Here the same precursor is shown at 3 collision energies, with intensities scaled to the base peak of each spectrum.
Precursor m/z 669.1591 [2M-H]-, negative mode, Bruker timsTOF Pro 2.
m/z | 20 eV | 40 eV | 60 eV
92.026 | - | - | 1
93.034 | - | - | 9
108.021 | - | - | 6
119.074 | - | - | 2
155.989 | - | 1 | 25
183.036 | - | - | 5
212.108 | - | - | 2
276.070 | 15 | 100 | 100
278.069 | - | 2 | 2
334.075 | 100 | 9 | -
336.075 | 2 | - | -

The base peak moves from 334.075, C16H16NO5S-, at the lowest energy to 276.070, C14H14NO3S-, at the highest.
Question: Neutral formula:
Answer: C16H17NO5S
Question: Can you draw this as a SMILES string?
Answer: Cc1ccc(NS(=O)(=O)c2ccc(OCC(=O)O)cc2)cc1C
Question: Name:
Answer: 2-{4-[(3,4-dimethylphenyl)sulfamoyl]phenoxy}acetic acid
